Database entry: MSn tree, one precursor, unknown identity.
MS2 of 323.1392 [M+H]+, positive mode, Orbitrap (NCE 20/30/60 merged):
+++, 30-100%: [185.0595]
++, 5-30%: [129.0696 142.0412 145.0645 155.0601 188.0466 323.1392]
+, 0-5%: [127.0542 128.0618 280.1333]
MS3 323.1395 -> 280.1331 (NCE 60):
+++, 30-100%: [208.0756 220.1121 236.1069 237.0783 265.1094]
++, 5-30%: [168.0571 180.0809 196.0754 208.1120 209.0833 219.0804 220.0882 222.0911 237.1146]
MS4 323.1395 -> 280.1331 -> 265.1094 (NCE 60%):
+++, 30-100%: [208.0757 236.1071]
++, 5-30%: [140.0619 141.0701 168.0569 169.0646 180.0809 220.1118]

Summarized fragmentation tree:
C19H19N2O3+ -(CHNO)-> C18H18NO2+ -(CH3)-> C17H15NO2+
1. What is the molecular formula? C19H18N2O3
2. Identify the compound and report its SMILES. COc1cc2ccccc2cc1C(=O)Nc1onc2c1CCCC2
